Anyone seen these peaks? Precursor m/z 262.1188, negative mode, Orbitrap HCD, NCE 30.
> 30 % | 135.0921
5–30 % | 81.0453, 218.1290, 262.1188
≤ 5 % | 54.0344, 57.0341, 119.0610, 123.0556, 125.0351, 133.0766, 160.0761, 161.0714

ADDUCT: [M-H]-
FORMULA: C13H17N3O3
FRAGMENTS: 218.1290 C12H16N3O-; 135.0921 C8H11N2-; 81.0453 C4H5N2-
SMILES: Cn1nccc1C1C(C(=O)O)CCC(=O)N1C1CC1
